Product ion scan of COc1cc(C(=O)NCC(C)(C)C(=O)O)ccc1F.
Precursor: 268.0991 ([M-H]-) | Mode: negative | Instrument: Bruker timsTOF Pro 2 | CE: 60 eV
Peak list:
#MZ | I(rel) [%]
89.003 | 47
90.011 | 37
110.017 | 100
Ion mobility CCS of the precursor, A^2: 161.7
